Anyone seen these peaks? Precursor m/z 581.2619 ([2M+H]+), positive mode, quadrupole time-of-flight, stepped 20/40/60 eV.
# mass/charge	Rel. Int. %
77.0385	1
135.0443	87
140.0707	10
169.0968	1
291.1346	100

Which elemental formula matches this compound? C15H18N2O4. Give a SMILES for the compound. CN1CCC(C(=O)NCc2cccc3c2OCO3)CC1=O.
